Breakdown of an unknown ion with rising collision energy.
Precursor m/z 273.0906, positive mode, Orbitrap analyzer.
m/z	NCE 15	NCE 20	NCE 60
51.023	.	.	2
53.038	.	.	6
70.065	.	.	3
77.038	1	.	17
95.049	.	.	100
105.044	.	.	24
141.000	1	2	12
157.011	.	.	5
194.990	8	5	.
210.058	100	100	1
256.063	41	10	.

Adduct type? [M+NH4]+. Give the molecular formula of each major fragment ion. 256.063 C11H14NO4S+, 210.058 C10H12NO2S+, 141.000 C6H5O2S+, 77.038 C6H5+. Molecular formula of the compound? C11H13NO4S. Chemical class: Organic acids and derivatives / Carboxylic acids and derivatives. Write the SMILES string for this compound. O=C(O)C1CCCN1S(=O)(=O)c1ccccc1.
